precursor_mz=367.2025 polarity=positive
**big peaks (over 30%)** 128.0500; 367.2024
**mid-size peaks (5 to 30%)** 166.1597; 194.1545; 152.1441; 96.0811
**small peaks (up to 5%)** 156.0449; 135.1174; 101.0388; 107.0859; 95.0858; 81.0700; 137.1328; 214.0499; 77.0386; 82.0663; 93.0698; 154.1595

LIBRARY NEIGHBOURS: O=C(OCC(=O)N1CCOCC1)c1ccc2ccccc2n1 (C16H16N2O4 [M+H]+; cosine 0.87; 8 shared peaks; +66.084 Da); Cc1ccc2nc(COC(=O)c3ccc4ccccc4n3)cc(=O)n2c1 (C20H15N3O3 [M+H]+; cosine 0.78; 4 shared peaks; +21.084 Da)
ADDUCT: [M+H]+
NEUTRAL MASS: 366.1943
CANDIDATE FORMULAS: C22H26N2O3 (+2.4 ppm), C20H23FN6 (-4.4 ppm), C12H30N8OS2 (-8.7 ppm); 50 CHNOPSFCl formulas within 10 ppm
FORMULA: C22H26N2O3
FRAGMENTS: 194.1545 C12H20NO+, 166.1597 C11H20N+, 128.0500 C9H6N+
RDBE: 11
GROUPS: ester, amide, benzene ring, pyridine, pyrrolidine
SMILES: CC1(C)CC2CC(C)(CN2C(=O)COC(=O)c2ccc3ccccc3n2)C1
INSTRUMENT: Bruker timsTOF Pro 2
COLLISION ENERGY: 20/40/60 eV combined
CCS: 189.5
